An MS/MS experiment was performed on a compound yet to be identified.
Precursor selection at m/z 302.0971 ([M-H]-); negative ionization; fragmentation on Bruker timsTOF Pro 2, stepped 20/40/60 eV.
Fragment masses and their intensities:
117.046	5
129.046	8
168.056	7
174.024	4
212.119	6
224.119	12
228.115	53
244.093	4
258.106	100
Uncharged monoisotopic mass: 303.1041
PRECURSOR_FORMULA: C15H16N3O2S-
Identify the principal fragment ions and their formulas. 258.106 C14H16N3S-, 244.093 C13H14N3S-, 212.119 C13H14N3-, 174.024 C9H6N2S-, 168.056 C10H6N3-, 129.046 C8H5N2-
Can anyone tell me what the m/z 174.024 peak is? C9H6N2S-
What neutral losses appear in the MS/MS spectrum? CO2 (carbon dioxide) to 258.106
What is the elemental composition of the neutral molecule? C15H17N3O2S
rdbe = 9
Which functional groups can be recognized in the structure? carboxylic acid; thioether; benzene ring; piperidine
Give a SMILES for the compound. O=C(O)CSc1nc2ccccc2nc1N1CCCCC1
